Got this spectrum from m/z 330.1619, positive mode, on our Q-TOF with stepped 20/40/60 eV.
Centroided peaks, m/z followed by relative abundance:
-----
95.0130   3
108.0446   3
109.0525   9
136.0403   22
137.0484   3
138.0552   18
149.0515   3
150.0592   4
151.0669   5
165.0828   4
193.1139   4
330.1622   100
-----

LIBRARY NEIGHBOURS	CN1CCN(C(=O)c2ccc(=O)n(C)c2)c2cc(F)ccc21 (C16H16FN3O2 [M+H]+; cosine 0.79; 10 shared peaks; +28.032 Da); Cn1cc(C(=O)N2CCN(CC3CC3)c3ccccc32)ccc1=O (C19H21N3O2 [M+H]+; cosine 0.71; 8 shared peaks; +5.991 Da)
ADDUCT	[M+H]+
FORMULA	C18H20FN3O2
SMILES	Fc1ccc2c(c1)N(C(=O)c1ccc(=O)n(C)c1)CCN2CCC
